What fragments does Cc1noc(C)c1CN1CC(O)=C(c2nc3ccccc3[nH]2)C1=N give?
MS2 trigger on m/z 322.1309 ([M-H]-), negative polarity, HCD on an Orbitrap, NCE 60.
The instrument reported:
low (up to 5%) at m/z 41.9980	155.0482	156.0558.
mid (5 to 30%) at m/z 82.0166	131.0607	143.0606	159.0555	168.0557	171.0555	195.0667.
high (over 30%) at m/z 186.0662	213.0771.
